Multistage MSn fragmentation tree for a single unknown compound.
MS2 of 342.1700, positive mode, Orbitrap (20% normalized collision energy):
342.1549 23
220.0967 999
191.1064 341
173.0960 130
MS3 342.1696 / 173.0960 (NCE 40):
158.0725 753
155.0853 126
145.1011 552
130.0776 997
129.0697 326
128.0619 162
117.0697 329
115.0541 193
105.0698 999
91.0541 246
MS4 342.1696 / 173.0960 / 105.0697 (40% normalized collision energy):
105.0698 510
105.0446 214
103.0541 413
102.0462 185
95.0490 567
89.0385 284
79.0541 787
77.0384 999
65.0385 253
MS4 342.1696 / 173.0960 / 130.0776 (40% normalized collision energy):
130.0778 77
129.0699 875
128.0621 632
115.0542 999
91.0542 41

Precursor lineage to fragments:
C20H24NO4+, minus C8H11NO3 gives C12H13O+, minus C4H4O gives C8H9+
C20H24NO4+, minus C8H11NO3 gives C12H13O+, minus C2H3O gives C10H10+
Give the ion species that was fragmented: [M+H]+
Composition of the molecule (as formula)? C20H23NO4
Which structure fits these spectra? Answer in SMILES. COC(=O)c1cccc(NC(=O)CCCOc2ccc(C)cc2C)c1
